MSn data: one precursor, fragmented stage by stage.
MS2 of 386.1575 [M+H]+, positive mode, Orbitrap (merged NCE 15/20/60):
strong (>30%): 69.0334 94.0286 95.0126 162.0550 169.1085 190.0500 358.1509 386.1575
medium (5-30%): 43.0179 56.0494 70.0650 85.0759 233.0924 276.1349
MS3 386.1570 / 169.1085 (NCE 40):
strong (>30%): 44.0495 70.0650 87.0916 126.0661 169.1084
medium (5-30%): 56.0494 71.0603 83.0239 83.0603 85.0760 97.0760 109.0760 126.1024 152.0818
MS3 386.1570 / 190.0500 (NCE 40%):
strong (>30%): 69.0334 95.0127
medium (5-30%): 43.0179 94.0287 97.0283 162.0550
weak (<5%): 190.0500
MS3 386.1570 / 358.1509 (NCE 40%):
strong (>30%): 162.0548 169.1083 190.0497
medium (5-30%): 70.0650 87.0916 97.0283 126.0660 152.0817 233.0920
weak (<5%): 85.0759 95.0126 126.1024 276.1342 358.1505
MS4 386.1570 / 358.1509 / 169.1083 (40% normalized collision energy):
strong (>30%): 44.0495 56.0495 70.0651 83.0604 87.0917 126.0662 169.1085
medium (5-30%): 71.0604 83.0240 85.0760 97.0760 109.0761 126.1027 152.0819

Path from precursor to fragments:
C17H20N7O4+, minus C7H12N6O gives C10H8NO3+
C17H20N7O4+, minus N2 gives C17H20N5O4+
FORMULA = C17H19N7O4
SMILES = O=C(Cn1cnnn1)N1CCN(C(=O)Cc2nc(-c3ccco3)oc2C)CC1
